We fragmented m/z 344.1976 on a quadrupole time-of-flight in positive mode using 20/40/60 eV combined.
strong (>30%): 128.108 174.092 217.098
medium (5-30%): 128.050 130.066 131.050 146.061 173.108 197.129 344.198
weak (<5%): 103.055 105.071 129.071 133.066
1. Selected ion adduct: [M+H]+
2. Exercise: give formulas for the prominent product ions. 217.098 C12H13N2O2+; 197.129 C10H17N2O2+; 174.092 C11H12NO+; 146.061 C9H8NO+; 131.050 C9H7O+; 130.066 C9H8N+; 128.108 C7H14NO+; 128.050 C9H6N+
3. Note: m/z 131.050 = C9H7O+
4. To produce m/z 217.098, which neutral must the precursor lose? C7H13NO
5. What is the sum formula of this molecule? C19H25N3O3
6. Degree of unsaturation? 9
7. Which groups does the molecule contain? lactam; urea; benzene ring; pyrrolidine
8. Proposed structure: C1OCCC12CCN(C(=O)NCCN1CCc3ccccc3C1=O)C2
